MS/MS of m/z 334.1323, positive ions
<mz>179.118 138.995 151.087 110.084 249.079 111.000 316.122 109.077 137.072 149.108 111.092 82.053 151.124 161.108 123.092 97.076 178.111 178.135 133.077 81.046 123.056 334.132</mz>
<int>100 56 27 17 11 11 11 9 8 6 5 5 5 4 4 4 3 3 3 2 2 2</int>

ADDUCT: [M+H]+
FORMULA: C17H20ClN3O2
RDBE: 9
GROUPS: amide, benzene ring, imidazole, aryl chloride
SMILES: CCn1ccnc1C1OCCCC1NC(=O)c1cccc(Cl)c1
INSTRUMENT: Bruker timsTOF Pro 2
COLLISION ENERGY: 40 eV
CCS: 180.5
